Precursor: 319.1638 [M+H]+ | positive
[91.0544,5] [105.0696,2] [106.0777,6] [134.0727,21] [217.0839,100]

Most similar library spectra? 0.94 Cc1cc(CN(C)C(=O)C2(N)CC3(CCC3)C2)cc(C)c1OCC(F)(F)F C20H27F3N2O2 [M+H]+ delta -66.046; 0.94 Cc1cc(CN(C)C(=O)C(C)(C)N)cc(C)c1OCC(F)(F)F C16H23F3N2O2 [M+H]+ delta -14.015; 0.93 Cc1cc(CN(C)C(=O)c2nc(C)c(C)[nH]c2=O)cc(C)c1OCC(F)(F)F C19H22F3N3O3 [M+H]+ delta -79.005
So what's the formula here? C15H21F3N2O2
MS2 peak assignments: 217.0839 C11H12F3O+; 134.0727 C9H10O+; 106.0777 C8H10+; 91.0544 C7H7+
Which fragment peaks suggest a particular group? 91.0544 = benzyl/tropylium
Substructures: amide; tertiary amine; benzene ring; trifluoromethyl
Output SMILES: c1(CN(C)C(C)C(N)=O)cc(C)c(OCC(F)(F)F)c(C)c1
Which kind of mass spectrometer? Bruker timsTOF Pro 2
Which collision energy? 40 eV
Collision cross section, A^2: 174.6
